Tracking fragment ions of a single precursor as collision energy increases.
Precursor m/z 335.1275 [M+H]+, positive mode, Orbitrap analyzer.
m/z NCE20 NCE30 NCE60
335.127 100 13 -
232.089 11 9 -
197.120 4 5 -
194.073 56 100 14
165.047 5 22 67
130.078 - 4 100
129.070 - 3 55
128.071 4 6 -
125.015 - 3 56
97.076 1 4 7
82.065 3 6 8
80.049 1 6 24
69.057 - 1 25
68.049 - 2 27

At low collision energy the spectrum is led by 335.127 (C16H20ClN4O2+); at high energy, 130.078 (C10H10+) takes over.
Q: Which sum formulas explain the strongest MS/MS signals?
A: 194.073 C11H13ClN+, 165.047 C10H10Cl+, 130.078 C10H10+, 129.070 C10H9+, 125.015 C7H6Cl+, 80.049 C5H6N+, 69.057 C4H7N+, 68.049 C4H6N+
Q: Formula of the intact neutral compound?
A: C16H19ClN4O2
Q: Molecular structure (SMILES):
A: c1ccc(C2CCCN2CCc2cn(CC(=O)O)nn2)cc1Cl
